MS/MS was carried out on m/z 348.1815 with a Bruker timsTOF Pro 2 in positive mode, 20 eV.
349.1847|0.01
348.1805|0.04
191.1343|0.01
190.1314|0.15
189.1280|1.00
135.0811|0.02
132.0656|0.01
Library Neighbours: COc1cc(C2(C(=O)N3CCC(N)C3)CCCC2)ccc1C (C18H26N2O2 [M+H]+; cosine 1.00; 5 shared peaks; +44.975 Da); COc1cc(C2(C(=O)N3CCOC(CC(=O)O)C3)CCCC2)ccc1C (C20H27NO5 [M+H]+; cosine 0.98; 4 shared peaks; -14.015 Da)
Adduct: [M+H]+
Candidate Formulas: C19H25NO5 (+2.7 ppm), C9H27Cl2N9O (+7.7 ppm), C16H27ClFN3O2 (-9.7 ppm); 38 CHNOPSFCl formulas within 10 ppm
Formula: C19H25NO5
Name: 4-[1-(3-methoxy-4-methylphenyl)cyclopentanecarbonyl]morpholine-2-carboxylic acid
Smiles: COc1cc(C2(C(=O)N3CCOC(C(=O)O)C3)CCCC2)ccc1C
